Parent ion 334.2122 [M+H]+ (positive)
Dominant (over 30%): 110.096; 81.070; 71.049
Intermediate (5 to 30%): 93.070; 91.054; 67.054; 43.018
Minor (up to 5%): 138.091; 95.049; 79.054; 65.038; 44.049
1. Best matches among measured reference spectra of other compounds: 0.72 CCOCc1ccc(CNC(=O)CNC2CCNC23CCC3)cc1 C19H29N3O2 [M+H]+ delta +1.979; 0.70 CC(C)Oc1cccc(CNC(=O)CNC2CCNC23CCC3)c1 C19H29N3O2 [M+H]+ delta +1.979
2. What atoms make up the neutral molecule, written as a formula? C18H27N3O3
3. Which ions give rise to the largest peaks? 110.096 C7H12N+; 95.049 C6H7O+; 93.070 C7H9+; 91.054 C7H7+; 81.070 C6H9+; 71.049 C4H7O+; 67.054 C5H7+; 43.018 C2H3O+
4. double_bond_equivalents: 7
5. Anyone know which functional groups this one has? carboxylic acid, tertiary amine, pyrrolidine
6. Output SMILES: CC(C)c1noc(C23CCCC2CN(CC2(CC(=O)O)CC2)C3)n1
7. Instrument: Orbitrap ID-X
8. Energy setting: NCE 60%
